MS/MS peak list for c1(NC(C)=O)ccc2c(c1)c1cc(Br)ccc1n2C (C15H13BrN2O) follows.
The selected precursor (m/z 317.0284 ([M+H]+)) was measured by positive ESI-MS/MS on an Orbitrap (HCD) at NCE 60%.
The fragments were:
**Intense [30-100%]** 196.099
**Moderate [5-30%]** 181.076 195.091
**Faint [0-5%]** 197.083
